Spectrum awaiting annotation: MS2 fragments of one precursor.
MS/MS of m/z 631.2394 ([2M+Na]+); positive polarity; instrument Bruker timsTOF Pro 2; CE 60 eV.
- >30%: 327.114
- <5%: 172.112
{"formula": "C16H20N2O2S", "smiles": "Cc1ccccc1NC(=O)C1CSCN1C(=O)C1CCC1"}
